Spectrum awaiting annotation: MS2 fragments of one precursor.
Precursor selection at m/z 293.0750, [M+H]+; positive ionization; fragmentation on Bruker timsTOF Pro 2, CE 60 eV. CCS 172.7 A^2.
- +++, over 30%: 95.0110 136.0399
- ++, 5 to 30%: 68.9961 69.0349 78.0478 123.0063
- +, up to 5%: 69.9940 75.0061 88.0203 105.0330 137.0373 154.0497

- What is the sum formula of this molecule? C11H11F3N2O4
- Functional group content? carboxylic acid; amide; trifluoromethyl
- Elucidated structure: O=C(O)CC(NC(=O)c1cc(C2CC2)on1)C(F)(F)F
